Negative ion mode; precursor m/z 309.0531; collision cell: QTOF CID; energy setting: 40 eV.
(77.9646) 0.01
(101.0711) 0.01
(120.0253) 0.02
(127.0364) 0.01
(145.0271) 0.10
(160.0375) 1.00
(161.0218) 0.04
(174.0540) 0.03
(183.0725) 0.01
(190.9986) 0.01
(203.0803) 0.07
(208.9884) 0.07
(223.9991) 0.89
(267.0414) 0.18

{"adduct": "[M-H]-", "candidate_formulas": "C10H16Cl2N4O3 (+1.4 ppm), C11H13F3N2O3S (+1.5 ppm), C14H7FN6O2 (-3.5 ppm), C17H11FN2OS (+8.9 ppm); 78 CHNOPSFCl formulas within 10 ppm", "formula": "C11H13F3N2O3S", "precursor_ion": "C11H12F3N2O3S-", "fragments": "267.0414 C9H10F3N2O2S-, 145.0271 C7H4F3-", "smiles": "CC(=O)NCCNS(=O)(=O)c1cccc(C(F)(F)F)c1"}
